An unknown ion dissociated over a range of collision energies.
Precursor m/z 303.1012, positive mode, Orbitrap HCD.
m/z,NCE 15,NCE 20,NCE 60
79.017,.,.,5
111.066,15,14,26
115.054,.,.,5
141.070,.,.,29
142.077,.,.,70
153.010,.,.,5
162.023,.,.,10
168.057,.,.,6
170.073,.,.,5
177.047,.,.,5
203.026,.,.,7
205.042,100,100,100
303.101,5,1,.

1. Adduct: [M+H]+
2. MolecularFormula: C15H15ClN4O
3. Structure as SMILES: Cc1nc(NCc2ccc(-c3cccc(Cl)c3C)o2)n[nH]1
